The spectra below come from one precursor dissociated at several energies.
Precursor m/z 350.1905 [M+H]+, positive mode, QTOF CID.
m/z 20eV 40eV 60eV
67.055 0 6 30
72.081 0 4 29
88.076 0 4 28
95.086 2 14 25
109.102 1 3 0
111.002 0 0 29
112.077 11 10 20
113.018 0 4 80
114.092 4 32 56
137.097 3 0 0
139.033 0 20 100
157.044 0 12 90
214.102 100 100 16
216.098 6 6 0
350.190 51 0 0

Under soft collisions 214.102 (C9H16N3OS+) leads; under hard collisions 139.033 (C6H7N2S+) leads.
fragments: 214.102 C9H16N3OS+, 157.044 C6H9N2OS+, 139.033 C6H7N2S+, 114.092 C6H12NO+, 113.018 C4H5N2S+, 112.077 C6H10NO+, 111.002 C4H3N2S+, 95.086 C7H11+
formula: C18H27N3O2S
smiles: CN1CCOC(CN(C(=O)CC(C2CC2)C2CC2)c2nccs2)C1
